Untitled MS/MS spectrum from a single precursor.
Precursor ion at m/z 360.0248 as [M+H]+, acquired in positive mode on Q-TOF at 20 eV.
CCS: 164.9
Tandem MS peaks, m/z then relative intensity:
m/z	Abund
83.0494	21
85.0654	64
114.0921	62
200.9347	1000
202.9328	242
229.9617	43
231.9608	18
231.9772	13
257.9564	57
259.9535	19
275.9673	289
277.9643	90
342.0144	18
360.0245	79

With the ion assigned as [M+H]+, the free molecule has mass 360.0248 - 1.0073 = 359.0175.
The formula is C14H15BrFNO4 (+1.9 ppm, RDBE 7).
My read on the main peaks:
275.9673 C9H8BrFNO3+, loss of C5H8O
257.9564 C9H6BrFNO2+, loss of C5H10O2
200.9347 C7H3BrFO+, loss of C7H13NO3
114.0921 C6H12NO+, loss of C8H4BrFO3
85.0654 C5H9O+, loss of C9H7BrFNO3
Structural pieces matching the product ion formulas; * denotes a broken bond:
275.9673 *N(CC(=O)O)C(=O)c1cc(F)ccc1Br
257.9564 *C(=O)CN(*)C(=O)c1cc(F)ccc1Br
200.9347 *C(=O)c1cc(F)ccc1Br
114.0921 *CN(*)C1CCOCC1
Final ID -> O=C(O)CN(C(=O)c1cc(F)ccc1Br)C1CCOCC1 | C14H15BrFNO4
